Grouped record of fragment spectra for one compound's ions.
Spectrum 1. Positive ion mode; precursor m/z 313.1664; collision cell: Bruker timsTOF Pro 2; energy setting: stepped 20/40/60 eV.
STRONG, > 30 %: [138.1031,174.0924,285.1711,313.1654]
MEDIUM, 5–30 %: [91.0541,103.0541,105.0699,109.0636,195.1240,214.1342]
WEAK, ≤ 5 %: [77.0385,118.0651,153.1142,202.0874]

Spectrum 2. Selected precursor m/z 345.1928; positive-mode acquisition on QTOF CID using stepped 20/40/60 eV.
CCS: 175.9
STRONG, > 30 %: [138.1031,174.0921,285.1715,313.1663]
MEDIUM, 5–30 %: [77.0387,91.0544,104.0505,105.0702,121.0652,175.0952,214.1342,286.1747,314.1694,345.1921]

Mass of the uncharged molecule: 344.1853 from 313.1664 as [M+H-CH3OH]+; 344.1855 from 345.1928 as [M+H]+.
{"formula": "C18H24N4O3", "fragments": "from the [M+H]+ precursor, 313.1663 C17H21N4O2+; 285.1715 C16H21N4O+; 174.0921 C11H12NO+; 138.1031 C7H12N3+; 91.0544 C7H7+", "smiles": "CCCc1n[nH]c(C2CN(C(=O)C(OC)c3ccccc3)CCO2)n1", "name": "2-methoxy-2-phenyl-1-[2-(3-propyl-1H-1,2,4-triazol-5-yl)morpholin-4-yl]ethan-1-one"}
